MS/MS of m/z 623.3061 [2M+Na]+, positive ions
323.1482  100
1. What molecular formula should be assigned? C16H20N4O2
2. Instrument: Bruker timsTOF Pro 2
3. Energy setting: 20 eV
4. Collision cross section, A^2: 261.3
